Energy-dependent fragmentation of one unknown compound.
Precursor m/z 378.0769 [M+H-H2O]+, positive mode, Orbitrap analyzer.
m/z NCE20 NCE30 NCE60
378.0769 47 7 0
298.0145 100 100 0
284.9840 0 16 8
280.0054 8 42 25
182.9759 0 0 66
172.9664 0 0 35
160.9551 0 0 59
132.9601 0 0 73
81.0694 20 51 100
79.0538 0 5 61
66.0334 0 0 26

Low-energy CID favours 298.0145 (C12H10Cl2N3O2+), whereas high-energy CID favours 81.0694 (C6H9+).
{"fragments": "298.0145 C12H10Cl2N3O2+, 160.9551 C6H3Cl2O+, 132.9601 C5H3Cl2+, 81.0694 C6H9+, 79.0538 C6H7+, 66.0334 C4H4N+", "formula": "C18H19Cl2N3O3", "smiles": "CN(CC1(O)CCCC1)C(=O)c1ccc(Oc2cccc(Cl)c2Cl)nn1"}
